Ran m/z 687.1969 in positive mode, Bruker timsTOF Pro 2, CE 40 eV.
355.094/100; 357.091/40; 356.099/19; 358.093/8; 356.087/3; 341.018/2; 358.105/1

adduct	[2M+Na]+
formula	C16H17ClN4O2
